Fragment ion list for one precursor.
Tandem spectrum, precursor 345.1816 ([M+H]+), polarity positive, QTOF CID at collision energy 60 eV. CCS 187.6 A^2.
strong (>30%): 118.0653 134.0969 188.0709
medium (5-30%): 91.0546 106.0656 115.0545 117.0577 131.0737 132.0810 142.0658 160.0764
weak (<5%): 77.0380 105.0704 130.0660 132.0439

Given [M+H]+, one obtains M = 345.1816 - 1.0073 = 344.1743 Da.
Against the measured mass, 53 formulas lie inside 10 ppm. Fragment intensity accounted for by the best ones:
C19H24N2O4 +2.1 ppm, 98%
C14H25ClN6O2 +4.6 ppm, 86%
C13H25N6O3P +5.1 ppm, 97%
Going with C19H24N2O4 here - most fragments fit it, +2.1 ppm off, RDBE 9.
Annotated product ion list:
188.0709 C11H10NO2+, loss of C8H15NO2
160.0764 C10H10NO+, loss of C9H15NO3
134.0969 C9H12N+, loss of C10H13NO4
132.0810 C9H10N+, loss of C10H15NO4
118.0653 C8H8N+, loss of C11H17NO4
117.0577 C8H7N+, loss of C11H18NO4
91.0546 C7H7+, loss of C12H18N2O4; benzyl/tropylium
Explained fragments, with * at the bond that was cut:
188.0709 *C(=O)c1ccc2c(c1)CCC(=O)N2C
160.0764 *c1ccc2c(c1)CCC(=O)N2C
Formula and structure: C19H24N2O4; CN1C(=O)CCc2cc(C(=O)NC3CCOC34CCOCC4)ccc21
